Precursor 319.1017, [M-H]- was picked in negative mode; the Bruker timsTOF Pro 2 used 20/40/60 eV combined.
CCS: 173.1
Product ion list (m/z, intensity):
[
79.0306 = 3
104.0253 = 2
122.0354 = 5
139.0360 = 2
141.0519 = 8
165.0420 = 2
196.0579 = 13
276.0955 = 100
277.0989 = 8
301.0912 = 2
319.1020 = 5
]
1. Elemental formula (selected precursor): C15H13F2N4O2-
2. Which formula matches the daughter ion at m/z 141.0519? C8H7F2-
3. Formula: C15H14F2N4O2
4. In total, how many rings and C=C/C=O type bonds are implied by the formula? 10
5. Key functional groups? amide; benzene ring; aryl fluoride
6. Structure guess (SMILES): CC(CNC(=O)c1nccnc1C(N)=O)c1ccc(F)c(F)c1
